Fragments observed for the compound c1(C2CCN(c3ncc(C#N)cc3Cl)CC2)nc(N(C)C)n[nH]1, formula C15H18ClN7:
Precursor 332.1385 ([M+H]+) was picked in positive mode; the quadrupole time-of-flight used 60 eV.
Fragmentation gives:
166.017:999
136.991:675
163.099:331
103.030:295
151.098:216
130.041:176
139.006:173
149.083:145
71.061:135
139.099:121
137.082:120
109.980:119
218.049:102
136.075:100
125.083:93
92.038:88
164.002:80
76.019:75
101.014:67
108.056:63
Collision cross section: 178.1
